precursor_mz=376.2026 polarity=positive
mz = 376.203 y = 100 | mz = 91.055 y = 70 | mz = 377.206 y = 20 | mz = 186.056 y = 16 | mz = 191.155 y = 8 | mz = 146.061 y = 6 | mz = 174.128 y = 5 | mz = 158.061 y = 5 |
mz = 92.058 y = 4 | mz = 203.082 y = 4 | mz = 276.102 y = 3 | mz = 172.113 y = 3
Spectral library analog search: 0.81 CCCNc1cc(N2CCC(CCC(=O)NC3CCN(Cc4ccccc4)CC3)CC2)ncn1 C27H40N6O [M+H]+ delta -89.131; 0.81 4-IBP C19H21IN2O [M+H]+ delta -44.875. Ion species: [M+H]+. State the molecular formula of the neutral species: C23H25N3O2. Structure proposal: O=C(Cn1ccc(=O)c2ccccc21)NC1CCN(Cc2ccccc2)CC1. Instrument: Bruker timsTOF Pro 2. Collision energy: stepped 20/40/60 eV. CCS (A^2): 186.7.
